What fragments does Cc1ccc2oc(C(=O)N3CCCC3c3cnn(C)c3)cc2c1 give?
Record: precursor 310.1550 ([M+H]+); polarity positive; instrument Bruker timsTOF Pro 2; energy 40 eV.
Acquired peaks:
94.065   56
95.061   51
103.054   119
108.081   21
133.077   31
135.092   140
159.044   1000
CCS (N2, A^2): 183.8
